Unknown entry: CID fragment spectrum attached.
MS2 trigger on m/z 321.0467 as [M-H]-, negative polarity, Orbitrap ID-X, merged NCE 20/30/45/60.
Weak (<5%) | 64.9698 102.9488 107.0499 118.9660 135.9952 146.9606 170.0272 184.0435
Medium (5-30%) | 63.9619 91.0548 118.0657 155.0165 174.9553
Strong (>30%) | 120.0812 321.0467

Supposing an [M-H]- ion, M works out to 321.0467 + 1.0073 = 322.0540 Da.
Filtering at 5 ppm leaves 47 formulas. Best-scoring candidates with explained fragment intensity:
C14H15N2O3PS -0.4 ppm, 94%
C15H15ClN2O2S -0.9 ppm, 94%
C10H12F2N4O4S -2.3 ppm, 94%
Coverage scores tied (C15H15ClN2O2S, C14H15N2O3PS); formula set to C15H15ClN2O2S (-0.9 ppm, RDBE 9).
Fragments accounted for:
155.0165 C7H7O2S-, loss of C8H7ClN2
135.9952 C7H3ClN-, loss of C8H11NO2S
120.0812 C8H10N-, loss of C7H4ClNO2S
118.0657 C8H8N-, loss of C7H6ClNO2S
91.0548 C7H7-, loss of C8H7ClN2O2S
63.9619 O2S-, loss of C15H14ClN2
Portions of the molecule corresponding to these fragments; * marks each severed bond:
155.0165 *S(=O)(=O)c1ccc(C)cc1
135.9952 *N=C(*)c1ccc(Cl)cc1
120.0812 *C(=NC)c1ccc(*)cc1
118.0657 *C(=NC)c1ccc(*)cc1
Structure: CN=C(NS(=O)(=O)c1ccc(C)cc1)c1ccc(Cl)cc1 (C15H15ClN2O2S).
